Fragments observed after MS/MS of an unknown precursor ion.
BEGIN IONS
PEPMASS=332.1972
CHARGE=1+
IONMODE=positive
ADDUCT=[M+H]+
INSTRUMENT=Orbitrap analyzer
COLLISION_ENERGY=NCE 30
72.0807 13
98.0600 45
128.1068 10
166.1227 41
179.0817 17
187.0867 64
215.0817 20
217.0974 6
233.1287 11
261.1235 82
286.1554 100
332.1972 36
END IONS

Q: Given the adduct [M+H]+, what is the neutral mass? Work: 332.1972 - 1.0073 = 331.1899 Da.
Got 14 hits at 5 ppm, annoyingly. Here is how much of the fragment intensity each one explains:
C10H27ClFN7O2 +0.1 ppm, 70%
C9H27FN7O3P +0.7 ppm, 85%
C18H25N3O3 +1.0 ppm, 100%
The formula C18H25N3O3 best accounts for the observed fragments, at +1.0 ppm and RDBE 8.
Observed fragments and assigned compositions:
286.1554 C16H20N3O2+, loss of ethanol (C2H6O)
261.1235 C14H17N2O3+, loss of pyrrolidine (C4H9N)
215.0817 C12H11N2O2+, loss of C6H15NO
187.0867 C11H11N2O+, loss of C7H15NO2
179.0817 C9H11N2O2+, loss of C9H15NO
166.1227 C10H16NO+, loss of C8H10N2O2
98.0600 C5H8NO+, loss of C13H18N2O2
Parts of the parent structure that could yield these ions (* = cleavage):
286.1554 *C(=O)c1cccnc1N1CCC(C(=O)N2CCCC2)CC1
261.1235 *C(=O)C1CCN(c2ncccc2C(=O)OCC)CC1
215.0817 *C(=O)c1cccnc1N1CCC(C(*)=O)CC1
166.1227 *CCC(CC*)C(=O)N1CCCC1
Answer: C18H25N3O3, CCOC(=O)c1cccnc1N1CCC(C(=O)N2CCCC2)CC1
